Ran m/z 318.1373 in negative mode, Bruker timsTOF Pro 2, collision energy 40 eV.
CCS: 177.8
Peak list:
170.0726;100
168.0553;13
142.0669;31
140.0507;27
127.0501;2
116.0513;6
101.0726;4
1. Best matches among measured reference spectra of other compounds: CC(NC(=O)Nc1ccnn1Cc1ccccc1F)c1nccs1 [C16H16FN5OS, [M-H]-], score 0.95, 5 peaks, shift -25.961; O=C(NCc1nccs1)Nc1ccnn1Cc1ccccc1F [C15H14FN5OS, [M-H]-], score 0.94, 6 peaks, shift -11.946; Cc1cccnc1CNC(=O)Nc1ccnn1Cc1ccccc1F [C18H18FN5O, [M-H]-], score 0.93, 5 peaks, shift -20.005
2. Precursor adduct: [M-H]-
3. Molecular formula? C15H18FN5O2
4. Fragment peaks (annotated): 170.0726 C10H8N3-; 168.0553 C10H6N3-; 140.0507 C10H6N-; 101.0726 C4H9N2O-
5. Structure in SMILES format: CC(=O)NCCNC(=O)Nc1ccnn1Cc1ccccc1F
